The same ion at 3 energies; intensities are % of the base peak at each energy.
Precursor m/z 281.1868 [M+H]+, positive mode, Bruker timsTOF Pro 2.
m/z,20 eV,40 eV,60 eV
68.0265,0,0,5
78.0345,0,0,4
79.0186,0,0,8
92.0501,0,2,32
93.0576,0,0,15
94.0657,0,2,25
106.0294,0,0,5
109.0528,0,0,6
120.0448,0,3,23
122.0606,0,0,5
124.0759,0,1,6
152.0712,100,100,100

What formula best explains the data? C15H24N2O3. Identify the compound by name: methyl 4-{[2-ethyl-2-(hydroxymethyl)pyrrolidin-1-yl]methyl}-1-methyl-1H-pyrrole-2-carboxylate. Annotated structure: CCC1(CO)CCCN1Cc1cc(C(=O)OC)n(C)c1.
